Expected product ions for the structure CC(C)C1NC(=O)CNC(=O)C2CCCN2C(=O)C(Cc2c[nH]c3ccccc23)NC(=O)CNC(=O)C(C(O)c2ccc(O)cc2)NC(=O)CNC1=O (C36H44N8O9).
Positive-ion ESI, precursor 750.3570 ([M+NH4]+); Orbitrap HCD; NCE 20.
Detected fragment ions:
219.0768(256)
254.1499(70)
311.1720(999)
387.2366(68)
405.1573(125)
424.1616(87)
446.2415(106)
472.2198(279)
497.2511(358)
523.2347(102)
580.2529(86)
715.3208(597) C36H43N8O8+
